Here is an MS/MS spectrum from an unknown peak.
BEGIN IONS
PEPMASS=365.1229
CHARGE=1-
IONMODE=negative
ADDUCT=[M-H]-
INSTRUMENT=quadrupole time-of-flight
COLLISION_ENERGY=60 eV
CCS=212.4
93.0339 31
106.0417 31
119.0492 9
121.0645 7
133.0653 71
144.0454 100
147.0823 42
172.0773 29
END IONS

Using [M-H]-, the arithmetic 365.1229 + 1.0073 gives 366.1302 Da for M.
Of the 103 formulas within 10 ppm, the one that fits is C17H17F3N4O2 (-0.5 ppm, RDBE 10).
Key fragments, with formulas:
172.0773 C11H10NO-, loss of C6H6F3N3O
133.0653 C9H9O-, loss of C8H7F3N4O
119.0492 C8H7O-, loss of C9H9F3N4O
Give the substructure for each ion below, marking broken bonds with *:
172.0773 *N(C)C(C)c1cc2ccccc2o1
133.0653 *C(*)c1cc2ccccc2o1
119.0492 *c1cc2ccccc2o1
Final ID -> CC(c1cc2ccccc2o1)N(C)C(=O)Nc1cnn(CC(F)(F)F)c1 | C17H17F3N4O2
